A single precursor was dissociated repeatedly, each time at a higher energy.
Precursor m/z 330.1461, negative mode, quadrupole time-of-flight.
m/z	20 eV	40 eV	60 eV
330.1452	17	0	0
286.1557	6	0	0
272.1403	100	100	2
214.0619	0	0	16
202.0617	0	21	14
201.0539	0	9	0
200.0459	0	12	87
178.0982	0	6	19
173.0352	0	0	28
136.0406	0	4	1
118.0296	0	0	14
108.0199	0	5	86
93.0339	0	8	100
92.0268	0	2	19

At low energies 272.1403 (C15H18N3O2-) dominates the spectrum; 93.0339 (C6H5O-) does so at high energies.
ADDUCT	[M-H]-
FORMULA	C17H21N3O4
SMILES	CC(C)CCn1ccc(NC(=O)c2cccc(OCC(=O)O)c2)n1
